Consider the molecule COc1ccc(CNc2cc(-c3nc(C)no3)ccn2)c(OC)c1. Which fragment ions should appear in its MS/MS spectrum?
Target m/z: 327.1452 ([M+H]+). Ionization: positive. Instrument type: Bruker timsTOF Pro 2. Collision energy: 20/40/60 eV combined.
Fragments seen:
{"mzs": [77.0387, 78.0463, 83.0240, 91.0546, 105.0452, 106.0416, 106.0530, 119.0243, 121.0653, 131.0245, 132.0560, 133.0400, 148.0512, 151.0761, 189.0779], "intensities": [12, 6, 3, 25, 4, 4, 14, 2, 57, 3, 3, 6, 3, 100, 90], "ion": ["C6H5+", "C6H6+", "C3H3N2O+", "C7H7+", "C6H5N2+", "", "C6H6N2+", "", "C8H9O+", "C7H3N2O+", "C7H6N3+", "", "C7H6N3O+", "C9H11O2+", "C9H9N4O+"]}
